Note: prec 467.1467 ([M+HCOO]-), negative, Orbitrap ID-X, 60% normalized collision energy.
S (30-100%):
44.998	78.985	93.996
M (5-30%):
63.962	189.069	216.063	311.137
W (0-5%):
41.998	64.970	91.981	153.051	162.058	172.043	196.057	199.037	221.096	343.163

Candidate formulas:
C18H25F3N2O4S (-0.5 ppm), C18H29Cl2FN4S (+2.6 ppm), C18H28ClF5OS (+3.7 ppm); 105 CHNOPSFCl formulas within 5 ppm
What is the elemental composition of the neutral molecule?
C18H25F3N2O4S
What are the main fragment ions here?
93.996 CH4NO2S-; 78.985 CH3O2S-; 63.962 O2S-
Candidate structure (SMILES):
COC1(CNC(=O)CCc2ccc(C(F)(F)F)cc2)CCN(S(C)(=O)=O)CC1
